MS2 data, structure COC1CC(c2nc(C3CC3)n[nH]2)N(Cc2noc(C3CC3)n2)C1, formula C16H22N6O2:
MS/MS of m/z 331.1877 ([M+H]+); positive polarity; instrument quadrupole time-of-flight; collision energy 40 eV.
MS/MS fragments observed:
strong [>30%]: 86.061 [C4H8NO+]; 122.072 [C6H8N3+]; 136.088 [C7H10N3+]; 160.088 [C9H10N3+]; 189.114 [C10H13N4+]; 221.140 [C11H17N4O+]; 222.130
medium [5-30%]: 80.050 [C5H6N+]; 95.061 [C5H7N2+]; 110.072 [C5H8N3+]; 112.077 [C6H10NO+]; 133.077 [C8H9N2+]; 148.088 [C8H10N3+]; 162.104 [C9H12N3+]; 172.088 [C10H10N3+]; 190.106
Ion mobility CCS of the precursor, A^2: 181.7
